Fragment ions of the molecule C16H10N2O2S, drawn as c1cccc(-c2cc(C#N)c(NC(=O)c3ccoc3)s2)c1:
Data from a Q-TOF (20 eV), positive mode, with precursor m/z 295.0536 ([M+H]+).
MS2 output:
95.013  100; 227.028  4; 267.060  6; 277.044  8; 295.054  35
